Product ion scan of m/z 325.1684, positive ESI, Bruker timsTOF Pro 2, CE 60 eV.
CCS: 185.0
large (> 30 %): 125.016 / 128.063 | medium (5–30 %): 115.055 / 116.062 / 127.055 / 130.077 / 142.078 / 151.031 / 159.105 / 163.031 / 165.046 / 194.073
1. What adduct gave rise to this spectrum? [M+H]+
2. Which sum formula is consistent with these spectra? C17H25ClN2O2
3. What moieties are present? amide; alcohol; tertiary amine; benzene ring; pyrrolidine; aryl chloride
4. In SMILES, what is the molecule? CC(C)NC(=O)CCN1CC(CO)C(c2ccc(Cl)cc2)C1
